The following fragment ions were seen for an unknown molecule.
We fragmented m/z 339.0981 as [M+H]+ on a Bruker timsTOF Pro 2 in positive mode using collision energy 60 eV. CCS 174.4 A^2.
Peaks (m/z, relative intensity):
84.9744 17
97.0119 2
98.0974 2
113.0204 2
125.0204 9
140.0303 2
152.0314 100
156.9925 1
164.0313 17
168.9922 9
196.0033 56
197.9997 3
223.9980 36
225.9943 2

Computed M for [M+H]+: 339.0981 - 1.0073 = 338.0908
How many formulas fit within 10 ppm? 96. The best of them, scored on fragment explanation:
C9H16FN6O5P +1.3 ppm, 91%
C7H18F3N6O2PS +1.9 ppm, 89%
C16H16F2N2O2S +2.3 ppm, 99%
C10H18N4O7S +3.6 ppm, 94%
C8H20F2N4O4S2 +4.2 ppm, 87%
Assigned: C16H16F2N2O2S; ppm error +2.3; rings + double bonds 9.
Fragment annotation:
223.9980 C10H4F2NOS+, loss of C6H13NO
196.0033 C9H4F2NS+, loss of C7H13NO2
Our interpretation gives 4-[2-(2,6-difluorophenyl)-1,3-thiazole-4-carbonyl]-2,6-dimethylmorpholine (C16H16F2N2O2S): C1C(C)OC(C)CN1C(=O)c1csc(-c2c(F)cccc2F)n1
Isomeric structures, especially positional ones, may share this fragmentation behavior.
